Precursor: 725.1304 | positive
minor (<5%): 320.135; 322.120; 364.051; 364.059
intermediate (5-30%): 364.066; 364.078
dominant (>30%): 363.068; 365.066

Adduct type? [2M+H]+
Suggest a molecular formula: C16H15ClN4O2S
Interpreted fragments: 363.068 C16H16ClN4O2S+
MS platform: Bruker timsTOF Pro 2
Which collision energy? 20 eV
CCS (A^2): 261.3
